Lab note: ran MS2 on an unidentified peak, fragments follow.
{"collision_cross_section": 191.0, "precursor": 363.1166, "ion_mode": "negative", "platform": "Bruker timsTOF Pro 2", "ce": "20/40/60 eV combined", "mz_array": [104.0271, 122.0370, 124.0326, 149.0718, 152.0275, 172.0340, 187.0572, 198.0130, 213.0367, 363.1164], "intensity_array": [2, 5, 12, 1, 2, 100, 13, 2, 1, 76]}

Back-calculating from [M-H]-, 363.1166 + 1.0073 yields a neutral mass of 364.1239 Da.
formula_candidates=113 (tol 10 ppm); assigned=C18H18F2N2O4; error=+1.1 ppm; rdbe=10
Product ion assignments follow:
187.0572 C9H9F2O2-, loss of C9H8N2O2
172.0340 C8H6F2O2-, loss of C10H11N2O2
124.0326 C7H5FO-, loss of C11H12FN2O3
122.0370 C7H6O2-, loss of C11H11F2N2O2
Cleaved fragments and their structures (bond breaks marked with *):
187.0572 *Cc1ccc(OC)c(OC(F)F)c1
172.0340 *c1ccc(OC)c(OC(F)F)c1
122.0370 *Oc1cc(*)ccc1OC
Compound: 2-[3-(difluoromethoxy)-4-methoxyphenyl]-N-{5H,7H,8H-pyrano[4,3-b]pyridin-3-yl}acetamide. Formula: C18H18F2N2O4. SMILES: COc1ccc(CC(=O)Nc2cnc3c(c2)COCC3)cc1OC(F)F.
Some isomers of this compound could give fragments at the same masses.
